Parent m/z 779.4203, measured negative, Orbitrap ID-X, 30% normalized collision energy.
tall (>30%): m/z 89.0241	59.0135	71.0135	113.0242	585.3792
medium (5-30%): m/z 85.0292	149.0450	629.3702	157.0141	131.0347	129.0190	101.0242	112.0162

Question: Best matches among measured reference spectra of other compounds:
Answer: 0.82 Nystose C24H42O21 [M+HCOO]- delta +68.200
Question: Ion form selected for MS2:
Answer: [M-H]-
Question: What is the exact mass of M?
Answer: 780.4296
Question: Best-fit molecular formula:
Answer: C41H64O14
Question: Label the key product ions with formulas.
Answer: 629.3702 C36H53O9-, 585.3792 C35H53O7-, 149.0450 C5H9O5-, 113.0242 C5H5O3-, 89.0241 C3H5O3-, 85.0292 C4H5O2-, 71.0135 C3H3O2-, 59.0135 C2H3O2-
Question: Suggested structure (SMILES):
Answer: C1(C(=O)O)OC(OC2CCC3(C)C(CCC4(C)C3CC=C3C5C(O)C(C)(C)CCC5(C(=O)O)CCC34C)C2(C)C)C(O)C(O)C1OC1OCC(O)C(O)C1O
